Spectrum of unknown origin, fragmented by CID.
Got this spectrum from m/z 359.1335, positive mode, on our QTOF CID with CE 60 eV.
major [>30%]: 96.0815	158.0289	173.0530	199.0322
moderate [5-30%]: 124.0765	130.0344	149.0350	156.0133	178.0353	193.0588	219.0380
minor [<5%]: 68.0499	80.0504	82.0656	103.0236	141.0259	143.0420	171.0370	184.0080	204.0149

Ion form [M+H]+; neutral M computed as 359.1335 - 1.0073 = 358.1262.
Taking C15H17F3N4O3 from the 88 candidates at 10 ppm (+2.6 ppm error, RDBE 8).
Fragment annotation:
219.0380 C8H6F3N2O2+, loss of C7H12N2O
178.0353 C6H5F3N2O+, loss of C9H13N2O2
158.0289 C6H4F2N2O+, loss of C9H14FN2O2
149.0350 C7H5N2O2+, loss of C8H13F3N2O
96.0815 C6H10N+, loss of C9H8F3N3O3
Bond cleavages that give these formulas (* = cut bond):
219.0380 *C(=O)Nc1cnc(C(F)(F)F)cc1OC
178.0353 *Nc1cnc(C(F)(F)F)cc1O*
149.0350 *C(=O)Nc1cnc(*)cc1OC
We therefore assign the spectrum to COc1cc(C(F)(F)F)ncc1NC(=O)NC1CC(=O)N(C2CC2)C1, a compound of formula C15H17F3N4O3.
